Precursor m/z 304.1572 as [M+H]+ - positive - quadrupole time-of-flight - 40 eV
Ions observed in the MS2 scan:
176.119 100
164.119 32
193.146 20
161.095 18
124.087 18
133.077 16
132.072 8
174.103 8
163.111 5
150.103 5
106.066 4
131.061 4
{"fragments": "133.077 C8H9N2+, 131.061 C8H7N2+, 124.087 C6H10N3+", "formula": "C15H18FN5O", "rdbe": "9", "groups": "amide; aniline nitrogen; pyrrolidine; aryl fluoride", "name": "6-[1-(4-fluoro-1H-pyrrole-2-carbonyl)pyrrolidin-2-yl]-N,N-dimethylpyridazin-3-amine", "smiles": "N(C)(C)c1ccc(C2CCCN2C(=O)c2cc(F)c[nH]2)nn1"}
